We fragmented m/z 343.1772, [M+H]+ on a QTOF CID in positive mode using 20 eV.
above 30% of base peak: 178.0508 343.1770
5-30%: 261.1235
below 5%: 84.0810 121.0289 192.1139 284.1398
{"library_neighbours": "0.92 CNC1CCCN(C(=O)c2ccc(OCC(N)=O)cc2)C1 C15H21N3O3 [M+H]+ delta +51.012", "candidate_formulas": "C9H24FN8O3P (+1.8 ppm), C18H22N4O3 (+2.1 ppm), C16H27N2O4P (-2.7 ppm), C14H18N10O (+10.0 ppm); 47 CHNOPSFCl formulas within 10 ppm", "formula": "C18H22N4O3", "fragments": "261.1235 C14H17N2O3+; 178.0508 C9H8NO3+; 121.0289 C7H5O2+", "diagnostic_ions": "84.0810 = tetrahydropyridinium (piperidine type)", "rdbe": "10", "smiles": "Cc1cnn(C2CCCN(C(=O)c3ccc(OCC(N)=O)cc3)C2)c1"}
